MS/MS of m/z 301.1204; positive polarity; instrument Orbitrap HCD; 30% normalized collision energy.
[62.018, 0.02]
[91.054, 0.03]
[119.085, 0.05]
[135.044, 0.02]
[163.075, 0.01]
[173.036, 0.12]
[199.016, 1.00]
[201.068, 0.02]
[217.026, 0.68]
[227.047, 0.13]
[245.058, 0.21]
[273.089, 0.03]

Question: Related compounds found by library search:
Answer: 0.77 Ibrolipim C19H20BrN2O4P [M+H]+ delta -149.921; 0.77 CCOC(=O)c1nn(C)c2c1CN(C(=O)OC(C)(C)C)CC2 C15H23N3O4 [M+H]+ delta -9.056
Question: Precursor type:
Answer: [M+H]+
Question: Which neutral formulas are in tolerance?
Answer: C14H21O5P (+1.5 ppm), C13H23ClF2OS (+1.7 ppm), C9H16N8O2S (+4.8 ppm); 22 CHNOPSFCl formulas within 5 ppm
Question: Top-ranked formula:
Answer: C14H21O5P
Question: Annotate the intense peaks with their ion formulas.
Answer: 273.089 C12H18O5P+, 245.058 C10H14O5P+, 227.047 C10H12O4P+, 119.085 C9H11+
Question: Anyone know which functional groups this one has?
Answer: ester; benzene ring
Question: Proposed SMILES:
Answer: CCOC(=O)c1ccc(CP(=O)(OCC)OCC)cc1
